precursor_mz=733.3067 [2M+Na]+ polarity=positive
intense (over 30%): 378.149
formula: C21H22FNO3
precursor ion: C42H44F2N2NaO6+
instrument: Bruker timsTOF Pro 2
collision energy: 20/40/60 eV combined
ccs: 255.0
